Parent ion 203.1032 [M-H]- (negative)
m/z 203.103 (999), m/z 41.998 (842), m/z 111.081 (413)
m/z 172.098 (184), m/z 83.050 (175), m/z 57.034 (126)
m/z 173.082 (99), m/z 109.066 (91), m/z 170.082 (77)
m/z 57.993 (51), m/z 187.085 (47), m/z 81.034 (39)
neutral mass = 204.1110
formula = C8H16N2O4
class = Organic acids and derivatives > Carboxylic acids and derivatives > Carboxylic acid derivatives
smiles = N(O)C(=O)CCCCCCC(=O)NO
name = Suberohydroxamic acid
instrument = Orbitrap ID-X, MSn scans merged into one pseudo-MS2
collision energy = stepped or merged NCE 15/20/40/60
